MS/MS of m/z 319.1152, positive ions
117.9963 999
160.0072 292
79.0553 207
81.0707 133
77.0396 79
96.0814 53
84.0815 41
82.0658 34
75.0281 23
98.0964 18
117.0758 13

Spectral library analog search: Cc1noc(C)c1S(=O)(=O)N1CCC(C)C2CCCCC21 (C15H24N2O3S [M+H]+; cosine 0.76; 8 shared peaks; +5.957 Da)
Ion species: [M+H]+
Neutral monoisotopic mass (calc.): 318.1072
Q: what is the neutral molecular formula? C13H22N2O3S2
Annotate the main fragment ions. 160.0072 C5H6NO3S+, 117.9963 C3H4NO2S+, 81.0707 C6H9+, 79.0553 C6H7+, 77.0396 C6H5+
Structure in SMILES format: CCSC1CCCCN(S(=O)(=O)c2c(C)noc2C)C1
Instrument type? Bruker timsTOF Pro 2
Collision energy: 60 eV
Collision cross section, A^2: 162.7
